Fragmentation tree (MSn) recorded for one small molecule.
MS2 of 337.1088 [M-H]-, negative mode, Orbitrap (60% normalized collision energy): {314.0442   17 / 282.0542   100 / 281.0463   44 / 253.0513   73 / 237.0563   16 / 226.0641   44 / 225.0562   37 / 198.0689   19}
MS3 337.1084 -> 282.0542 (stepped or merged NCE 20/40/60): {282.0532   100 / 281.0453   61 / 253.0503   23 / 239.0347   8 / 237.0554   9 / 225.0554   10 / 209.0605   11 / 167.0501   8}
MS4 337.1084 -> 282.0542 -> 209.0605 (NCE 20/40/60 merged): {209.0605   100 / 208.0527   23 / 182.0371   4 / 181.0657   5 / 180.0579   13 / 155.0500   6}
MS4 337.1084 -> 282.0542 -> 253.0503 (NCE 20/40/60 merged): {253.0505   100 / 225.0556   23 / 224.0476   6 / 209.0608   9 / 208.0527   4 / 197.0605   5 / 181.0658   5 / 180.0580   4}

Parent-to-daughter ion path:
C20H17O5- -(C4H7)-> C16H10O5- -(C2HO3)-> C14H9O2-
C20H17O5- -(C4H7)-> C16H10O5- -(CHO)-> C15H9O4-
Q: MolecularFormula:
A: C20H18O5
Q: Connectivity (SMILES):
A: c1cc(O)ccc1-c1coc2c(CC=C(C)C)c(O)cc(O)c2c1=O
Q: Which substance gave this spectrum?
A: Lupiwighteone
Q: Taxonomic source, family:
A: Fabaceae
